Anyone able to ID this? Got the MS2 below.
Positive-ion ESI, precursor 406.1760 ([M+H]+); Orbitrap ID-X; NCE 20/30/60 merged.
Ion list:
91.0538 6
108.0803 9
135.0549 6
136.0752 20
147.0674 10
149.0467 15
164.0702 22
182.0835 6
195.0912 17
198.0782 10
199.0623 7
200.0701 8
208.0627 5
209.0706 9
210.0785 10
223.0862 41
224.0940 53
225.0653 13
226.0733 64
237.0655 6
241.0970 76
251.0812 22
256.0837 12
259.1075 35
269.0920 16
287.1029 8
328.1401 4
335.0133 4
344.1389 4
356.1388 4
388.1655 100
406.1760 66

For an [M+H]+ ion, the uncharged species has mass 406.1760 - 1.0073 = 405.1687 Da.
Note: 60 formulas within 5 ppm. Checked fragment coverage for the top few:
C23H23N3O4 -0.3 ppm, 97%
C16H23N9O2S -2.0 ppm, 99%
C20H24FN3O5 -3.1 ppm, 94%
Equal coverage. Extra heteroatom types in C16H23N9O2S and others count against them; C23H23N3O4 stands (-0.3 ppm, RDBE 14).
My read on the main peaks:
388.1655 C23H22N3O3+, loss of water (H2O)
251.0812 C15H11N2O2+, loss of C8H13NO2
241.0970 C14H13N2O2+, loss of C9H11NO2
226.0733 C13H10N2O2+, loss of C10H14NO2
224.0940 C14H12N2O+, loss of C9H12NO3
223.0862 C14H11N2O+, loss of C9H13NO3
164.0702 C9H10NO2+, loss of C14H14N2O2
Answer: C23H23N3O4, COc1ccc(C)cc1NC(=O)c1ccc(C(=O)Nc2cc(C)ccc2OC)nc1
Closely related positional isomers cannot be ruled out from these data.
